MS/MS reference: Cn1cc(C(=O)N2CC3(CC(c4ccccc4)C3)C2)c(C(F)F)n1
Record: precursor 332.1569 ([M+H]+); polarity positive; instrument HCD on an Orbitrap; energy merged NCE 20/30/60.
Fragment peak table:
high (above 30% of base peak) at m/z 91.0539 [C7H7+] 129.0696 [C10H9+] 312.1508 [C18H19FN3O+] 332.1570 [C18H20F2N3O+].
mid (5-30%) at m/z 115.0540 [C9H7+] 120.0553 [C6H6N3+] 123.0551 [C6H7N2O+] 128.0618 [C5H7FN3+] 136.0504 [C6H6N3O+] 141.0457 [C6H6FN2O+] 142.0776 [C6H9FN3+] 150.0659 [C7H8N3O+] 155.0852 [C12H11+] 157.1009 [C12H13+] 159.0363 [C6H5F2N2O+] 168.0566 [C7H7FN3O+].
